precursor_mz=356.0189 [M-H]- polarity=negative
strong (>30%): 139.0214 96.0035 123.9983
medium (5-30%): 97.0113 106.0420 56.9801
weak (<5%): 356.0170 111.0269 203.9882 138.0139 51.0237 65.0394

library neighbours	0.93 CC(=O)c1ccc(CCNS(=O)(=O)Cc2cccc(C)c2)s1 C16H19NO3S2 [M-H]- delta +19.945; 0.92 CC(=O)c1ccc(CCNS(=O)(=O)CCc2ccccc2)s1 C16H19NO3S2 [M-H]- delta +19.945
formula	C15H16ClNO3S2
precursor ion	C15H15ClNO3S2-
smiles	CC(=O)c1ccc(CCNS(=O)(=O)c2cccc(Cl)c2C)s1
instrument	Orbitrap ID-X, MSn scans merged into one pseudo-MS2
collision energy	NCE 20/30/40/60 merged
